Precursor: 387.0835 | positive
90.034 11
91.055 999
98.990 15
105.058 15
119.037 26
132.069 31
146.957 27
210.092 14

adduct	[M+H]+
candidate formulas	C11H11F5N6O4 (+0.1 ppm), C19H18N2O3S2 (+0.9 ppm), C19H16ClFN4S (-1.6 ppm), C8H19Cl2F3N8S (-5.3 ppm); 196 CHNOPSFCl formulas within 10 ppm
formula	C19H18N2O3S2
fragments	132.069 C8H8N2+; 91.055 C7H7+
smiles	CN(Cc1ccccc1)C(=O)c1ccc(NS(=O)(=O)c2cccs2)cc1
instrument	Bruker timsTOF Pro 2
collision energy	60 eV
ccs	195.0
